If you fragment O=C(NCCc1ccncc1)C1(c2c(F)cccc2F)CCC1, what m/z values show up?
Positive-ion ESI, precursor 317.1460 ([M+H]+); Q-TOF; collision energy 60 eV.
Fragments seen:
- major [over 30%]: 106.0659
- moderate [5 to 30%]: 77.0397, 78.0349, 127.0360 [C7H5F2+]
- minor [up to 5%]: 79.0554, 80.0503, 133.0456
